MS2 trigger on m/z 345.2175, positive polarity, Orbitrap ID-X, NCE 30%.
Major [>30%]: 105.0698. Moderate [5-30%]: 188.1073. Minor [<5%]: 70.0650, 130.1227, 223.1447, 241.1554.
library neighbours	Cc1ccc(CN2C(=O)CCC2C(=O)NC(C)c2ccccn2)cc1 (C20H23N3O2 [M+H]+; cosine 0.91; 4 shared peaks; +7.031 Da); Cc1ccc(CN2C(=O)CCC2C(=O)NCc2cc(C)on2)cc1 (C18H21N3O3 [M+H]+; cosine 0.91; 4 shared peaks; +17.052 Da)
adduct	[M+H]+
candidate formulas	C20H28N2O3 (+0.7 ppm), C15H29ClN6O (+3.2 ppm), C18H33O4P (-4.1 ppm); 16 CHNOPSFCl formulas within 5 ppm
formula	C20H28N2O3
precursor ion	C20H29N2O3+
fragments	223.1447 C12H19N2O2+, 188.1073 C12H14NO+, 105.0698 C8H9+
groups	amide, lactam, alcohol, benzene ring, pyrrolidine
smiles	c1cc(C)ccc1CN1C(=O)CCC1C(=O)N1CCCC1CC(C)O
